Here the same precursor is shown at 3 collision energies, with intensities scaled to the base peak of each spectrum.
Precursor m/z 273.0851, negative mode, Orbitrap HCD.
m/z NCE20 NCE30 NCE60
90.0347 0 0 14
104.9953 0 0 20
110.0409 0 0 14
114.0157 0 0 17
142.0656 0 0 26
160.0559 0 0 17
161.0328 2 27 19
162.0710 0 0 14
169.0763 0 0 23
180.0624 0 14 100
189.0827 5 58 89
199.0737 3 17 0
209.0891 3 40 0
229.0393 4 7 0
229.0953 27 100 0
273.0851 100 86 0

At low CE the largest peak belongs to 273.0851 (C12H12F3N2O2-); by high CE, 180.0624 (C10H8F2N-) is largest.
1. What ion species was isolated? [M-H]-
2. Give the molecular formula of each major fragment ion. 229.0953 C11H12F3N2-, 209.0891 C11H11F2N2-, 189.0827 C11H10FN2-, 180.0624 C10H8F2N-, 169.0763 C11H9N2-, 161.0328 C6H4F3N2-, 142.0656 C10H8N-, 110.0409 C6H5FN-
3. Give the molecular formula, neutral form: C12H13F3N2O2
4. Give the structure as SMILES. O=C(O)C1CCN(c2ccc(C(F)(F)F)cn2)CC1
